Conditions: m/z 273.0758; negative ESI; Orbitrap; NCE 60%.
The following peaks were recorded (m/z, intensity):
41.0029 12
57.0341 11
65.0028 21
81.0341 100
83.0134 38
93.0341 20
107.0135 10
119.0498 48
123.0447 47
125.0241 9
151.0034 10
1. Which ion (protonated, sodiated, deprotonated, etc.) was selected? [M-H]-
2. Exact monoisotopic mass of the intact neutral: 274.0841
3. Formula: C15H14O5
4. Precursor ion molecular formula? C15H13O5-
5. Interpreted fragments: 123.0447 C7H7O2-, 119.0498 C8H7O-, 93.0341 C6H5O-, 81.0341 C5H5O-, 41.0029 C2HO-
6. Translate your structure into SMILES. O=C(CCc1ccc(O)cc1)c1c(O)cc(O)cc1O
7. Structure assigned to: phloretin
8. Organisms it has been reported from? Vicia faba, Malus pumila, Malus domestica, Punica granatum, among others
